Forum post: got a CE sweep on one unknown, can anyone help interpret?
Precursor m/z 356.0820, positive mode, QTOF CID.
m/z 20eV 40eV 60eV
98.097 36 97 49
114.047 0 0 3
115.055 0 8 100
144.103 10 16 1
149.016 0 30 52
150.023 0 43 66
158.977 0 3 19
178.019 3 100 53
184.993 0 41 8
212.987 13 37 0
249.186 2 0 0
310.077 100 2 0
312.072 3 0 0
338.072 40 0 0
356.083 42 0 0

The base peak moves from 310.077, C16H18Cl2NO+, at the lowest energy to 115.055, C9H7+, at the highest.
adduct: [M+H]+
formula: C17H19Cl2NO3
smiles: CC1(C(=O)O)CCCN(C(=O)C2CC2c2cc(Cl)cc(Cl)c2)C1
